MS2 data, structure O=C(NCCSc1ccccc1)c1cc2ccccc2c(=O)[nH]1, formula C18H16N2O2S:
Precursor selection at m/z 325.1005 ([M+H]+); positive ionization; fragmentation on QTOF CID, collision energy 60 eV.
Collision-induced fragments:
strong (>30%): 89.0387 109.0110 [C6H5S+] 144.0446 [C9H6NO+]
medium (5-30%): 91.0544 103.0544 104.0621 117.0337 135.0268 [C8H7S+] 153.0450 [C10H5N2+] 171.0559 [C10H7N2O+]
weak (<5%): 65.0385 77.0386 [C6H5+] 78.0454 [C6H6+] 137.0419 [C8H9S+]
